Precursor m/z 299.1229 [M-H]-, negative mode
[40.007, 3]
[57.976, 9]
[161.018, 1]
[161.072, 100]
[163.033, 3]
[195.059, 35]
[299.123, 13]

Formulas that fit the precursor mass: C17H20N2OS (+1.8 ppm), C14H21FN2O2S (-2.0 ppm), C12H15F3N6 (-2.8 ppm), C7H18F2N8OS (+3.1 ppm), C8H21ClN6O4 (-3.7 ppm); 18 CHNOPSFCl formulas within 5 ppm
Give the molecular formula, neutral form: C17H20N2OS
Which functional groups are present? methoxy; benzene ring
SMILES: COc1ccccc1CNC(=S)NCCc1ccccc1
Instrument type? Orbitrap ID-X, MSn scans merged into one pseudo-MS2
CE: stepped or merged NCE 15/20/40/60
